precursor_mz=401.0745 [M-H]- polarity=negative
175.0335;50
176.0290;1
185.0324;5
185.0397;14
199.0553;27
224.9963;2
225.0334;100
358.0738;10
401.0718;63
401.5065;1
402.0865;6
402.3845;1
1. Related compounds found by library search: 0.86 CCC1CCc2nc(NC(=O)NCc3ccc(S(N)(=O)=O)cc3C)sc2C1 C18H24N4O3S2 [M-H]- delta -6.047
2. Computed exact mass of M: 402.0820
3. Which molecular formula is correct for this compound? C18H18N4O3S2
4. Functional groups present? sulfonamide; urea; benzene ring; thiazole
5. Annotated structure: Cc1cc(S(N)(=O)=O)ccc1CNC(=O)Nc1ncc(-c2ccccc2)s1
6. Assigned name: 1-[(2-methyl-4-sulfamoylphenyl)methyl]-3-(5-phenyl-1,3-thiazol-2-yl)urea
7. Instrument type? Bruker timsTOF Pro 2
8. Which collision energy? 20 eV
9. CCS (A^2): 220.1
